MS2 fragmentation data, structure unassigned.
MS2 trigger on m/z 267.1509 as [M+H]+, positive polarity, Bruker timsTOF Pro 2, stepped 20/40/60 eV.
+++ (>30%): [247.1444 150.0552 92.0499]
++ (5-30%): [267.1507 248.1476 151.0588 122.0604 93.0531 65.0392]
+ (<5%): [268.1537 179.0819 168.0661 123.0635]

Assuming [M+H]+, subtracting the adduct gives 267.1509 - 1.0073 = 266.1436 Da for the neutral.
A 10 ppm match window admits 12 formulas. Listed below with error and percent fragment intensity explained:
C14H19FN2O2 +2.1 ppm, 90%
C9H20ClFN6 +5.3 ppm, 8%
C14H22N2OS -6.2 ppm, 43%
C17H18N2O +6.4 ppm, 43%
C9H22N4O3S +8.9 ppm, 2%
C17H18N2O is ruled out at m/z 150.0552, a fragment that C14H19FN2O2 explains as C8H8NO2+.
Final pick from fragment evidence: C14H19FN2O2, at +2.1 ppm, RDBE 6.
Observed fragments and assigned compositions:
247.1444 C14H19N2O2+, loss of hydrogen fluoride (FH)
179.0819 C9H11N2O2+, loss of C5H9F
150.0552 C8H8NO2+, loss of C6H12FN
122.0604 C7H8NO+, loss of C7H12FNO
92.0499 C6H6N+, loss of C8H14FNO2
Annotated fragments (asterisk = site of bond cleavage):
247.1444 *C1(C)CCCN(C(=O)c2ncc(C)cc2OC)C1
150.0552 *C(=O)c1ncc(C)cc1OC
122.0604 *c1ncc(C)cc1OC
92.0499 *c1cc(C)cnc1*
In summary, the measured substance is COc1cc(C)cnc1C(=O)N1CCCC(C)(F)C1, of composition C14H19FN2O2.
